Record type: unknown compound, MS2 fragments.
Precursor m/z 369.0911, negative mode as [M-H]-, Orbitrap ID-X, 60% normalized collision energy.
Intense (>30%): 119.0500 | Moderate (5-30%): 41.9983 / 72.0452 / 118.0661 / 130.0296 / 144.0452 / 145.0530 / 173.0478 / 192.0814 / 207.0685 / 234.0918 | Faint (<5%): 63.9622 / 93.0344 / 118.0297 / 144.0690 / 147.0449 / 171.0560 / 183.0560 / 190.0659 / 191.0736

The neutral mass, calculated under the [M-H]- assumption, is 369.0911 + 1.0073 = 370.0984 Da.
Formula: C19H18N2O4S, -1.0 ppm, RDBE 12 (one of 74 candidates at 5 ppm).
So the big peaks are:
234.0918 C16H12NO-, loss of C3H5NO3S
192.0814 C14H10N-, loss of C5H7NO4S
145.0530 C9H7NO-, loss of C10H10NO3S
144.0452 C9H6NO-, loss of C10H11NO3S
118.0661 C8H8N-, loss of C11H9NO4S
72.0452 C3H6NO-, loss of C16H11NO3S
41.9983 CNO-, loss of C18H17NO3S; cyanate
How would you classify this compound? Benzene and substituted derivatives / Benzenesulfonamides
Annotated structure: Parecoxib (C19H18N2O4S), CCC(=O)NS(=O)(=O)c1ccc(-c2c(-c3ccccc3)noc2C)cc1
